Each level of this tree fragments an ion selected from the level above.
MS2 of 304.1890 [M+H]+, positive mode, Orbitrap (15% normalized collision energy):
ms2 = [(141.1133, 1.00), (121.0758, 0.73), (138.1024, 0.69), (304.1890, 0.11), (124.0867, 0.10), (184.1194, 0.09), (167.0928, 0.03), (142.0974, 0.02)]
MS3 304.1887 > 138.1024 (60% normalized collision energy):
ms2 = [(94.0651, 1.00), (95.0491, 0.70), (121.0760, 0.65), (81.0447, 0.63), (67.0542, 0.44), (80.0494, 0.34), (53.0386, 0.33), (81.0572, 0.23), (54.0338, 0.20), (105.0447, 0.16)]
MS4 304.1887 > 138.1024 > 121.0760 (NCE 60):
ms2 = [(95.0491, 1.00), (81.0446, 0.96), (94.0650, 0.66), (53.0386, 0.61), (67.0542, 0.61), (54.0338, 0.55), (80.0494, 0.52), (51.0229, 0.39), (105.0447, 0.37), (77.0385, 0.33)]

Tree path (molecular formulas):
C14H22N7O+ -(C7H10N4O)-> C7H12N3+ -(H3N)-> C7H9N2+
Formula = C14H21N7O
Smiles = CCc1nc(C(C)NC(=O)NC2CCCc3cn[nH]c32)n[nH]1
